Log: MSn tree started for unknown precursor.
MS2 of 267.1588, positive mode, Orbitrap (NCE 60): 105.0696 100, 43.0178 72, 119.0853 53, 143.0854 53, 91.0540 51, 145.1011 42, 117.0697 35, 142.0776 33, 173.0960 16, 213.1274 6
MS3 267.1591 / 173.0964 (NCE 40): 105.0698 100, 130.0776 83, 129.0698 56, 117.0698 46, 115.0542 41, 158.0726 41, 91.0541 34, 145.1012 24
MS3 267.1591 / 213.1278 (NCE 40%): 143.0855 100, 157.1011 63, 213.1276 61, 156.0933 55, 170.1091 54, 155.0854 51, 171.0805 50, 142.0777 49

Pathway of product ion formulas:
C15H23O4+, minus C3H10O3 gives C12H13O+
C15H23O4+, minus H6O3 gives C15H17O+
Question: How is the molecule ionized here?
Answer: [M+H]+
Question: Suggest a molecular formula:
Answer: C15H22O4
Question: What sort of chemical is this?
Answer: Lipids and lipid-like molecules > Prenol lipids > Terpene lactones
Question: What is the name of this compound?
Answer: Zedoalactone c
Question: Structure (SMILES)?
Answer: CC1=C2CC3C(CCC3(C)O)C(C)(O)CC2OC1=O
